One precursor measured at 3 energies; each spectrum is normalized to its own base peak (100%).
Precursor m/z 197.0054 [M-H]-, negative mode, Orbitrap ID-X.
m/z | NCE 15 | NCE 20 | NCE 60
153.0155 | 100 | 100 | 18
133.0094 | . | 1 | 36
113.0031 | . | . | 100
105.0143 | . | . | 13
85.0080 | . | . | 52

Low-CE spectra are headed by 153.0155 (C8H3F2O-); high-CE spectra are headed by 113.0031 (C8HO-).
Fragments	153.0155 C8H3F2O-, 133.0094 C8H2FO-, 113.0031 C8HO-, 105.0143 C7H2F-
Formula	C9H4F2O3
Name	4,6-difluoro-1-benzofuran-3-carboxylic acid
Smiles	O=C(O)c1coc2cc(F)cc(F)c12
